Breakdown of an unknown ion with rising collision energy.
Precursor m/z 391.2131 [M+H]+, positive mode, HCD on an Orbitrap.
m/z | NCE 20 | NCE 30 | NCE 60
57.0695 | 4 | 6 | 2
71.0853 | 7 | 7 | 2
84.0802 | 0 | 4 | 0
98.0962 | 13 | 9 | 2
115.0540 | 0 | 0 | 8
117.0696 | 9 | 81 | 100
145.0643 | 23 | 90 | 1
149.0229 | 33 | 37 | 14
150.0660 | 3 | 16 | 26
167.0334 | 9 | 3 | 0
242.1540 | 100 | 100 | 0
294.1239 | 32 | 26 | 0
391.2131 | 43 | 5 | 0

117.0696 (C9H9+) becomes the base peak at high energy, while 242.1540 (C16H20NO+) holds that role at low energy.
- Main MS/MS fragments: 294.1239 C17H16N3O2+; 242.1540 C16H20NO+; 150.0660 C7H8N3O+; 145.0643 C10H9O+; 117.0696 C9H9+; 98.0962 C6H12N+
- What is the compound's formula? C23H26N4O2
- Putative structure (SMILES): Cc1cn2nc(OCC3CCN(C(=O)C4(c5ccccc5)CC4)CC3)ccc2n1
